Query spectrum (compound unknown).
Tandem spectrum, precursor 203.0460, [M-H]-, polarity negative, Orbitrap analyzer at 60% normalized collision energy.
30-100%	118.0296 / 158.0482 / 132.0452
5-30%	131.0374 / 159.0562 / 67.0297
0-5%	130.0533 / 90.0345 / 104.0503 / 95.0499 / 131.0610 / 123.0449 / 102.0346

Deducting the [M-H]- adduct from the precursor gives 203.0460 + 1.0073 = 204.0533 Da.
We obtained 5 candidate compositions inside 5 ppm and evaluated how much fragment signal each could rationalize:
C8H10F2N2S 0.0 ppm, 10%
C10H8N2O3 -1.1 ppm, 100%
C5H9ClN6O +3.1 ppm, 4%
A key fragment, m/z 158.0482, matches C9H6N2O- derived from C10H8N2O3 and has no counterpart in C8H10F2N2S.
Highest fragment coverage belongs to C10H8N2O3, which deviates by -1.1 ppm and has RDBE 8.
Fragment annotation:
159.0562 C9H7N2O-, loss of carbon dioxide (CO2)
158.0482 C9H6N2O-, loss of CHO2
130.0533 C8H6N2-, loss of C2HO3
95.0499 C6H7O-, loss of C4N2O2
67.0297 C3H3N2-, loss of C7H4O3
Correct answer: O=C(O)c1cc(-n2ccnc2)ccc1O with formula C10H8N2O3
